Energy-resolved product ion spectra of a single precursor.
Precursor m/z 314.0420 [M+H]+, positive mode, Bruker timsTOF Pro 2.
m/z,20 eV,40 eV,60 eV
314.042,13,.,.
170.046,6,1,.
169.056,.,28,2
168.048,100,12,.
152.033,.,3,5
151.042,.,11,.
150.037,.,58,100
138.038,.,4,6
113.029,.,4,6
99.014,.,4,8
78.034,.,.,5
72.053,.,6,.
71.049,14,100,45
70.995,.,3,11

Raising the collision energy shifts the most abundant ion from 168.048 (C8H10NOS+) to 150.037 (C8H8NS+).
Fragments: 169.056 C8H11NOS+, 168.048 C8H10NOS+, 150.037 C8H8NS+, 71.049 C4H7O+
Formula: C14H13ClFNO2S
Smiles: Fc1ccc(Cl)c(OCc2csc(C3CCCO3)n2)c1
